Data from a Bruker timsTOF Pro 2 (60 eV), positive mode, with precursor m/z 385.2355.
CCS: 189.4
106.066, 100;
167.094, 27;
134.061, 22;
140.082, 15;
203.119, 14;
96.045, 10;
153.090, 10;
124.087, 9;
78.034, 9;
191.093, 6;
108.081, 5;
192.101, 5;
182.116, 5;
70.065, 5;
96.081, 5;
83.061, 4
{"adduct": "[M+H]+", "formula": "C20H28N6O2", "fragments": "203.119 C12H15N2O+; 167.094 C7H11N4O+; 140.082 C6H10N3O+; 134.061 C8H8NO+; 124.087 C6H10N3+; 106.066 C7H8N+; 96.045 C5H6NO+; 78.034 C5H4N+", "smiles": "O=c1cc(CN(C)C2CCN(C(=O)C(C)c3cccnc3)C2)nc(N(C)C)[nH]1"}
